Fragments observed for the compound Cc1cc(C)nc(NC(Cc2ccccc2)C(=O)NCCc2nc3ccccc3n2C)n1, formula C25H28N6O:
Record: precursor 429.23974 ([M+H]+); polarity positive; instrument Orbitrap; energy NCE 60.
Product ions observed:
strong (>30%): 226.13396
medium (5-30%): 147.09174 159.09174 197.10741
weak (<5%): 124.08698 176.11845 209.10767
